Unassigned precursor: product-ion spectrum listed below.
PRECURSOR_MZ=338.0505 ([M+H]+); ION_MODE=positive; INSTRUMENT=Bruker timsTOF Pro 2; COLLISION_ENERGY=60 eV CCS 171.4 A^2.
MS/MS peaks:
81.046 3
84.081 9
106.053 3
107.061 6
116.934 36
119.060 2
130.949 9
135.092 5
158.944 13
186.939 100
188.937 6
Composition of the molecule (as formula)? C14H16BrN3O2. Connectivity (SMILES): Cc1oc(Br)cc1C(=O)N1CCCCC1c1ncc[nH]1. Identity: 1-(5-bromo-2-methylfuran-3-carbonyl)-2-(1H-imidazol-2-yl)piperidine.
